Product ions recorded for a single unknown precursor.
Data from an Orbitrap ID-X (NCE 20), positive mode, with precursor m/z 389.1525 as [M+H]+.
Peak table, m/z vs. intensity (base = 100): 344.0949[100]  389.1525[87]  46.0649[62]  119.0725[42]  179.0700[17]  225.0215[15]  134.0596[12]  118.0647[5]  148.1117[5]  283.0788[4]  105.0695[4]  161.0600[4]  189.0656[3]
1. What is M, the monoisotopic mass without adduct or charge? 388.1457
2. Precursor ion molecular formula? C20H25N2O4S+
3. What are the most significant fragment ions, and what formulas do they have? 344.0949 C18H18NO4S+, 283.0788 C17H15O2S+, 225.0215 C10H9O4S+, 148.1117 C10H14N+, 119.0725 C8H9N+, 118.0647 C8H8N+, 105.0695 C8H9+, 46.0649 C2H8N+
4. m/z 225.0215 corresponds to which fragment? C10H9O4S+
5. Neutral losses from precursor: C2H7N (dimethylamine or ethylamine) to 344.0949
6. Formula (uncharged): C20H24N2O4S
7. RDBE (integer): 10
8. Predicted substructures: carboxylic acid, tertiary amine, sulfonamide, benzene ring
9. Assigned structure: CN(C)C(CNS(=O)(=O)c1cc(C(=O)O)cc2c1CCC2)c1ccccc1
